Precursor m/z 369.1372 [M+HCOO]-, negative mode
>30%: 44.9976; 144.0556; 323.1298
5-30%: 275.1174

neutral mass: 324.1386
candidate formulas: C15H26F2OS2 (-1.0 ppm), C18H17FN4O (+1.1 ppm), C17H22ClFN2O (-4.5 ppm); 20 CHNOPSFCl formulas within 5 ppm
formula: C18H17FN4O
groups: amide, benzene ring, aryl fluoride
smiles: c1c(-c2ccccc2)nnn1CCNC(=O)c1cccc(C)c1F
instrument: Orbitrap ID-X
collision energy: NCE 20
